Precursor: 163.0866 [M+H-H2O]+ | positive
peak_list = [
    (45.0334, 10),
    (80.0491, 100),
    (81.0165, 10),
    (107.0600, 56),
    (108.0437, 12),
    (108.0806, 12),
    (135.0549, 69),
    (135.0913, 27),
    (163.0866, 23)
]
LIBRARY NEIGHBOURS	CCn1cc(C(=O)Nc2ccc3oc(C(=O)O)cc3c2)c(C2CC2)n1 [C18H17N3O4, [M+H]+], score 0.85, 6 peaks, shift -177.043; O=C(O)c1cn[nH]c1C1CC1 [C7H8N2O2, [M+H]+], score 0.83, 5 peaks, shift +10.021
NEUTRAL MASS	180.0899
FORMULA	C9H12N2O2
FRAGMENTS	135.0913 C8H11N2+, 135.0549 C7H7N2O+, 108.0437 C6H6NO+, 107.0600 C6H7N2+, 80.0491 C5H6N+
GROUPS	carboxylic acid, pyrazole
SMILES	CCn1cc(C(=O)O)c(C2CC2)n1
INSTRUMENT	Orbitrap ID-X
COLLISION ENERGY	NCE 30%
